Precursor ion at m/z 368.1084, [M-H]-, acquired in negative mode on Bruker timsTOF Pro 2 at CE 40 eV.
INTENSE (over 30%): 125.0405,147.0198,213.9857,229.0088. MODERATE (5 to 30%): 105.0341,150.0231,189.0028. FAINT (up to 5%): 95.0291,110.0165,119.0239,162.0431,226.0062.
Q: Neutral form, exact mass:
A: 369.1159
Q: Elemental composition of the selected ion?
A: C16H19FN3O4S-
Q: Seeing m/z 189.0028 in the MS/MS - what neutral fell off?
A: C9H13N3O
Q: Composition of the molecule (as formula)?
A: C16H20FN3O4S
Q: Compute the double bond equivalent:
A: 8
Q: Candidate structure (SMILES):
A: COc1ccc(S(=O)(=O)Nc2nnc(CC3CCCCC3)o2)c(F)c1
